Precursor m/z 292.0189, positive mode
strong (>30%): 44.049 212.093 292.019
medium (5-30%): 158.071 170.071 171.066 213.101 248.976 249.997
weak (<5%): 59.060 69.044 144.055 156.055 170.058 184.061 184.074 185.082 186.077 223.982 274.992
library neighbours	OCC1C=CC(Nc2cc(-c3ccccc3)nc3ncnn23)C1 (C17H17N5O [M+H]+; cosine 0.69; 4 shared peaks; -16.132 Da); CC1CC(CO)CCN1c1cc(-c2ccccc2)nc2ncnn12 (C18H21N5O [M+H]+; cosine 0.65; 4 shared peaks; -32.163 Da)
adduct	[M+H]+
neutral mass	291.0120
formula	C11H10BrN5
fragments	248.976 C9H6BrN4+, 212.093 C11H10N5+, 44.049 C2H6N+
groups	aniline nitrogen, guanidine, benzene ring, aryl bromide
smiles	Brc1c(NC2=NCCN2)ccc2nccnc12
name	brimonidine
instrument	Orbitrap ID-X
collision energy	NCE 45
